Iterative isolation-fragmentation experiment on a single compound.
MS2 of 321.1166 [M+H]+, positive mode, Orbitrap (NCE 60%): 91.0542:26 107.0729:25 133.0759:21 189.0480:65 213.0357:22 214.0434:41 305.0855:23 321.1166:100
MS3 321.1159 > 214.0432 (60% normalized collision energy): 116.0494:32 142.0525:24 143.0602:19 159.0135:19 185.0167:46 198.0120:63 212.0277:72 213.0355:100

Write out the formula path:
C18H17N4S+ -(C7H9N)-> C11H8N3S+
{"formula": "C18H16N4S", "smiles": "Cc1cccc(Nc2ncnc3c2sc2c(C)cc(C)nc23)c1"}
